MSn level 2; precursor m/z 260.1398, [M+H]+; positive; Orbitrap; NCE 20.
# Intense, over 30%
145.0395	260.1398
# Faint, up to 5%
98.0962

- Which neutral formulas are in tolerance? C6H19ClFN7O (+0.6 ppm), C14H17N3O2 (+1.7 ppm), C9H20F3N3S (-1.9 ppm), C12H22NO3P (-4.7 ppm); 7 CHNOPSFCl formulas within 5 ppm
- State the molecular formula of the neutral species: C14H17N3O2
- Write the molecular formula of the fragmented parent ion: C14H18N3O2+
- Compound: methanone,[4-(hydroxymethyl)-1-piperidinyl]-1h-indazol-5-yl-
- Annotated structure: O=C(c1ccc2[nH]ncc2c1)N1CCC(CO)CC1
